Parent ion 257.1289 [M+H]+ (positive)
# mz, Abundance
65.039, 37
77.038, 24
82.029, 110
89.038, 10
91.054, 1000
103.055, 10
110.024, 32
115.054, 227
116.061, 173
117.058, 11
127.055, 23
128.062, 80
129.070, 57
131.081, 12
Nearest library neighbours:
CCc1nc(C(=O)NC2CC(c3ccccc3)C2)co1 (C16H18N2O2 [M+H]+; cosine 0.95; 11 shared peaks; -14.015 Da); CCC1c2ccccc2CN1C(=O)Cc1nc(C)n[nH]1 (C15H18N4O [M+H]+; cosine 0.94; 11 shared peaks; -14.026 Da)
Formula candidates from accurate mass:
C7H18ClFN6O (+0.6 ppm), C15H16N2O2 (+1.7 ppm), C10H19F3N2S (-1.9 ppm); 19 CHNOPSFCl formulas within 10 ppm
Molecular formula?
C15H16N2O2
SMILES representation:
c1cccc(C(NC(=O)c2cc(C)no2)C2CC2)c1
MS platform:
Bruker timsTOF Pro 2
Energy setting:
60 eV
CCS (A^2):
159.3
